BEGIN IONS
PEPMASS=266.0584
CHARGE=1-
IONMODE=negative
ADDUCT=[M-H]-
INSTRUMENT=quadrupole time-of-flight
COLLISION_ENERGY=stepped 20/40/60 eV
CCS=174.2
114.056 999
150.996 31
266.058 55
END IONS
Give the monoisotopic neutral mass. 267.0662. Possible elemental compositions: C11H10FN3O4 (+0.5 ppm), C8H15Cl2N5O (+1.2 ppm), C13H14ClNO3 (-2.0 ppm), C9H15FNO5P (-5.7 ppm), C9H15F2N3S2 (-7.0 ppm); 29 CHNOPSFCl formulas within 10 ppm. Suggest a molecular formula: C13H14ClNO3. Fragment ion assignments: 150.996 C8H4ClO-, 114.056 C5H8NO2-. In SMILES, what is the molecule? O=C(O)C1CCN(C(=O)Cc2cccc(Cl)c2)C1.
